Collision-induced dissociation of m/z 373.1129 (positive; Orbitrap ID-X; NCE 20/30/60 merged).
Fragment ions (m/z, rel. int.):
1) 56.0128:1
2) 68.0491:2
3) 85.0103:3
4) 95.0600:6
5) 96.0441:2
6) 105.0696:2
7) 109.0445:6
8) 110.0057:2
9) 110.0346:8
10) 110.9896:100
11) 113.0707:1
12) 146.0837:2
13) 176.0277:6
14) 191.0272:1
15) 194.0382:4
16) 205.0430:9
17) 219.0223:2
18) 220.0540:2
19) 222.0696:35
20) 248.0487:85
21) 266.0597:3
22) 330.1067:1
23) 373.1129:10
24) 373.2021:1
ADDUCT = [M+H]+
PRECURSOR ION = C18H18FN4O2S+
FRAGMENTS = 248.0487 C11H10N3O2S+; 222.0696 C10H12N3OS+; 205.0430 C10H9N2OS+; 194.0382 C8H8N3OS+; 176.0277 C8H6N3S+; 109.0445 C7H6F+; 95.0600 C5H7N2+
FORMULA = C18H17FN4O2S
SMILES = c1c(F)cccc1CNC(=O)N1CCC(c2noc(-c3cccs3)n2)C1
